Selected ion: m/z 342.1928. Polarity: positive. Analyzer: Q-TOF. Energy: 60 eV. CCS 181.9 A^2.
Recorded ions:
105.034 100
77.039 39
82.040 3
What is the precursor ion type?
[M+H]+
Molecular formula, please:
C18H23N5O2
Which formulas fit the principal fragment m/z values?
105.034 C7H5O+, 77.039 C6H5+
Canonical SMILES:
n1(C(C)C)cnnc1CNC(=O)C1CCCN1C(=O)c1ccccc1
